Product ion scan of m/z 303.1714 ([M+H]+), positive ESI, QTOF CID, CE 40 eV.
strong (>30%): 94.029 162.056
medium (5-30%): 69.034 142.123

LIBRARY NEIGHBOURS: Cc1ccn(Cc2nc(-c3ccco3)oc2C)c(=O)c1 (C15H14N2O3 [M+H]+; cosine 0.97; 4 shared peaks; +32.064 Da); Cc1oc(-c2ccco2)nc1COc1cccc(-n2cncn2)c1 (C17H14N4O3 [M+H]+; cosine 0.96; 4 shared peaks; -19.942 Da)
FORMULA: C17H22N2O3
PRECURSOR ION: C17H23N2O3+
SMILES: Cc1oc(-c2ccco2)nc1CN1CCOC2(CCCC2)C1
